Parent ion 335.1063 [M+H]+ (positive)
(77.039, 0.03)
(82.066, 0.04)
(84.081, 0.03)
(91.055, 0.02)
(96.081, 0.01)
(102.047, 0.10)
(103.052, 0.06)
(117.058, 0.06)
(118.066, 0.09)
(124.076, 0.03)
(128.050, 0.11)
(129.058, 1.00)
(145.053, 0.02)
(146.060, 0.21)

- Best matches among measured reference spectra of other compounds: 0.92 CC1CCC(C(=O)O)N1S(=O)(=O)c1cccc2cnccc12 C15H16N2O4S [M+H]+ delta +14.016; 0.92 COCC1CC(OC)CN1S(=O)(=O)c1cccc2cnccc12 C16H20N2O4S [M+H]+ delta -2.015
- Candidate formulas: C16H18N2O4S (+0.9 ppm), C11H16ClF5N4 (+2.0 ppm), C17H14N6S (-3.1 ppm), C19H17F3S (-3.8 ppm), C17H19O5P (+6.0 ppm); 85 CHNOPSFCl formulas within 10 ppm
- Neutral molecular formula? C16H18N2O4S
- Give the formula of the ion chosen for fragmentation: C16H19N2O4S+
- List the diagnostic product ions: 84.081 = tetrahydropyridinium (piperidine type); 77.039 = phenyl
- Report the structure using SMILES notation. O=C(O)CC1CCCCN1S(=O)(=O)c1cccc2cnccc12
- Compound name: 2-[1-(isoquinoline-5-sulfonyl)piperidin-2-yl]acetic acid
- MS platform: Bruker timsTOF Pro 2
- Collision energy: 60 eV
- Collision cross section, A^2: 173.3
